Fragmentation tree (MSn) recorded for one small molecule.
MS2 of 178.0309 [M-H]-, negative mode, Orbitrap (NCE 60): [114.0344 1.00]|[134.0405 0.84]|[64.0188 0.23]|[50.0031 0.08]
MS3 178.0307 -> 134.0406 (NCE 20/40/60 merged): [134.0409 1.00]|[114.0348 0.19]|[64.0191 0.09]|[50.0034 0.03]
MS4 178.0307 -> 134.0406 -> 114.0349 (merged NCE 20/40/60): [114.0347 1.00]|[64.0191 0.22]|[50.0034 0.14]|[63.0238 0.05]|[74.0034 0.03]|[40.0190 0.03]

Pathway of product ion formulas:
C9H5FNO2- -(CO2)-> C8H5FN- -(FH)-> C8H4N-
Q: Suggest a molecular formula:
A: C9H6FNO2
Q: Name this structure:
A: 5-Fluoroindole-2-carboxylic acid
Q: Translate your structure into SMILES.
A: O=C(O)c1cc2cc(F)ccc2[nH]1
